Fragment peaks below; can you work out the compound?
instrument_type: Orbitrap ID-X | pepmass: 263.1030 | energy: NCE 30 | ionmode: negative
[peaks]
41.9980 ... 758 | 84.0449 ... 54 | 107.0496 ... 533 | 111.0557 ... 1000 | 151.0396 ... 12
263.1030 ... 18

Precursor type [M-H]-; M(neutral) = 263.1030 + 1.0073 = 264.1103 Da.
Against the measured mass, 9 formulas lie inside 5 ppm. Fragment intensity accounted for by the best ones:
C8H17ClN6O2 +0.5 ppm, 100%
C7H17N6O3P +1.1 ppm, 100%
C11H18F2N2OS -1.9 ppm, 100%
C13H16N2O4 -2.8 ppm, 100%
C13H19ClF2O +3.9 ppm, 23%
Fragment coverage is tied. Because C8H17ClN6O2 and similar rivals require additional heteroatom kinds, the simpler C13H16N2O4 is chosen (-2.8 ppm; RDBE 7).
Fragment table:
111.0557 C5H7N2O-, loss of C8H8O3
107.0496 C7H7O-, loss of C6H8N2O3
84.0449 C4H6NO-, loss of C9H9NO3
41.9980 CNO-, loss of C12H15NO3; cyanate
These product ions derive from O=C(O)C1CCCN(C(=O)OCc2ccccc2)N1, molecular formula C13H16N2O4.
